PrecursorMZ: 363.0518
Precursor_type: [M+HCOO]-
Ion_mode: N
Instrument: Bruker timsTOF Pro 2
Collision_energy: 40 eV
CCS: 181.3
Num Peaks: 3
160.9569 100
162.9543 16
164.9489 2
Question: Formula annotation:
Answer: C13H16Cl2N2O3
Question: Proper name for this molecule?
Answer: 1-[3-(2,3-dichlorophenoxy)-2-hydroxypropyl]-3-(prop-2-en-1-yl)urea
Question: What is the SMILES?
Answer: C(=C)CNC(=O)NCC(O)COc1cccc(Cl)c1Cl
